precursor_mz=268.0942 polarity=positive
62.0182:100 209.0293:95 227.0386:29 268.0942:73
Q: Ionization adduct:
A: [M+Na]+
Q: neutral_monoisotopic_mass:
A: 245.1052
Q: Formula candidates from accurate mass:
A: C14H15NO3 (-0.9 ppm), C8H16N5O2P (+3.3 ppm), C7H15N7OS (-3.7 ppm); 8 CHNOPSFCl formulas within 5 ppm
Q: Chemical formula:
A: C14H15NO3
Q: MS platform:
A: Orbitrap ID-X
Q: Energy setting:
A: NCE 30
